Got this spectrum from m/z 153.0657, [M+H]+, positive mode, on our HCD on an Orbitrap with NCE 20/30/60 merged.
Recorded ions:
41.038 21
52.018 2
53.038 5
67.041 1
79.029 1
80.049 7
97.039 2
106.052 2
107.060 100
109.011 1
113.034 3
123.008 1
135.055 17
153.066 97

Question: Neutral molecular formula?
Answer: C7H8N2O2
Question: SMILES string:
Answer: c1cnc(C(=O)O)n1CC=C
